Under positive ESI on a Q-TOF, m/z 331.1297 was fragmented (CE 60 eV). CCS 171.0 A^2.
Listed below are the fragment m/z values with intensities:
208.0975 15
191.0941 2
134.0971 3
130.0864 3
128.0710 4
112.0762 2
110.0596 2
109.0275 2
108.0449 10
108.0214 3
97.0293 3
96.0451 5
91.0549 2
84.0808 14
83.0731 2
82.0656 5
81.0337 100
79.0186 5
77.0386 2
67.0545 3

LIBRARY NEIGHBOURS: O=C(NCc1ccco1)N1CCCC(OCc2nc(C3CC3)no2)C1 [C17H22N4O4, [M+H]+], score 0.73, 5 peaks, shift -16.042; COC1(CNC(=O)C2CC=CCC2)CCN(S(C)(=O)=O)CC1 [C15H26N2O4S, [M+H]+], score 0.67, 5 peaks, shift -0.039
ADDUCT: [M+H]+
FORMULA: C17H18N2O5
FRAGMENTS: 208.0975 C11H14NO3+; 128.0710 C6H10NO2+; 108.0449 C6H6NO+; 96.0451 C5H6NO+; 84.0808 C5H10N+; 82.0656 C5H8N+; 81.0337 C5H5O+; 79.0186 C5H3O+
SMILES: O=C(O)C1CCCN(C(=O)c2ccc(Cn3ccccc3=O)o2)C1
